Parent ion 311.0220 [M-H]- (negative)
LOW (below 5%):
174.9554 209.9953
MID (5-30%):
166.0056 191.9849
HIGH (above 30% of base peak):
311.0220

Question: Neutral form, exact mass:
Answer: 312.0302
Question: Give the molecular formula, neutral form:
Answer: C16H9ClN2O3
Question: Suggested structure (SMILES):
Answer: O=c1[nH]c2c(oc3ccc(Cl)cc32)c(=O)n1-c1ccccc1
Question: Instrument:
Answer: Orbitrap ID-X
Question: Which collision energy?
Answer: 20% (normalized)
